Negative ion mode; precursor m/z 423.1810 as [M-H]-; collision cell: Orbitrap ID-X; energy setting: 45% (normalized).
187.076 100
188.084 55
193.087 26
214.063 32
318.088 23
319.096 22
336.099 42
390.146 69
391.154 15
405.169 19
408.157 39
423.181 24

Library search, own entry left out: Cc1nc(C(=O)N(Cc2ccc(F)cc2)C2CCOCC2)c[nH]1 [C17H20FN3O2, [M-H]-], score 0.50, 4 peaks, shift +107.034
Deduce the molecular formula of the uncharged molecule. C25H28O6
Which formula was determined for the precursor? C25H27O6-
Determine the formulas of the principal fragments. 408.157 C24H24O6-; 390.146 C24H22O5-; 336.099 C20H16O5-; 188.084 C12H12O2-; 187.076 C12H11O2-
What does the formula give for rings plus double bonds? 12
Structural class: Phenylpropanoids and polyketides / Stilbenes
Functional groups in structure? ketone, phenol, alcohol, methoxy, benzene ring
Best-matching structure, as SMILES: COc1c(CC(=O)c2cc3c(cc2O)OC(C)(C)C(O)C3)ccc2c1C=CC(C)(C)O2
Identified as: Dihydromunduletone
